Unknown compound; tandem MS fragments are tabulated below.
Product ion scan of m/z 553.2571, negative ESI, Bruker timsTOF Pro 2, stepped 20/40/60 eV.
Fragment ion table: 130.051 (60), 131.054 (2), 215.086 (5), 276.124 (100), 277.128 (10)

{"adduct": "[2M-H]-", "formula": "C15H19NO4", "name": "4-(3-phenylbutanoyl)morpholine-2-carboxylic acid", "smiles": "CC(CC(=O)N1CCOC(C(=O)O)C1)c1ccccc1"}
